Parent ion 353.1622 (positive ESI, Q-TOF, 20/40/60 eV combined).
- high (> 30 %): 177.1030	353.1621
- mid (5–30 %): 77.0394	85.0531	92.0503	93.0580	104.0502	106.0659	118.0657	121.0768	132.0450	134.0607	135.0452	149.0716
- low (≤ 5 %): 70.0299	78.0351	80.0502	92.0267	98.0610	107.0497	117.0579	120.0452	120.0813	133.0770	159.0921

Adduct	[M+H]+
Diagnostic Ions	77.0394 = phenyl
Formula	C19H20N4O3
Rdbe	12
Smiles	COc1ccc(-c2nc(C3CN(Cc4ccccn4)CCO3)no2)cc1
Name	2-[5-(4-methoxyphenyl)-1,2,4-oxadiazol-3-yl]-4-[(pyridin-2-yl)methyl]morpholine
